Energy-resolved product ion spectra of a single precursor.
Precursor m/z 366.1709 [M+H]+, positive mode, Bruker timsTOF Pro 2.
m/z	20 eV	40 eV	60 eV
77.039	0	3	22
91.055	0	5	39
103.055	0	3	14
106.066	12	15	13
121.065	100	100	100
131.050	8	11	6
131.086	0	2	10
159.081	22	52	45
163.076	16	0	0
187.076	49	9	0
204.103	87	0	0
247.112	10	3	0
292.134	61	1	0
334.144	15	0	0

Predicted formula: C22H23NO4
Report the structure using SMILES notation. COC(=O)CC(NC(=O)Cc1coc2c(C)c(C)ccc12)c1ccccc1
